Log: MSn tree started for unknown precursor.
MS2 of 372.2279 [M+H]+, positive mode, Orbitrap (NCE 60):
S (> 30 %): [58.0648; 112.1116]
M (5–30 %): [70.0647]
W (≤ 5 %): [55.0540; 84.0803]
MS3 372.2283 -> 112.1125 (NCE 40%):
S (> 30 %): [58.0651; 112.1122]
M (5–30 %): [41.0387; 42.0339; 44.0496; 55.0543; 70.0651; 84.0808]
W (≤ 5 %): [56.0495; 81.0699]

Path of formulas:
C21H30N3O3+ -(C14H16N2O3)-> C7H14N+
1. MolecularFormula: C21H29N3O3
2. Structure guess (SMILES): COc1cccc2cc(C(=O)N3CCN(CC4CCCCN4C)CC3)oc12
